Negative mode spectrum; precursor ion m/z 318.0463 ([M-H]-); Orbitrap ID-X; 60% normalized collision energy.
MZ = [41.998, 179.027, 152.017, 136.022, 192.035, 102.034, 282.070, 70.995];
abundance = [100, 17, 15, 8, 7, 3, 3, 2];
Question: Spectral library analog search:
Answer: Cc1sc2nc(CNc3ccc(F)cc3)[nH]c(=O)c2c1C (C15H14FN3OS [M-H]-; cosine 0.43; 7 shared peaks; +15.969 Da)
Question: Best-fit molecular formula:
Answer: C15H14ClN3OS
Question: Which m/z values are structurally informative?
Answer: 41.998 = cyanate
Question: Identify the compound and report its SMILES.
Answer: Cc1sc2nc(CNc3ccccc3Cl)[nH]c(=O)c2c1C
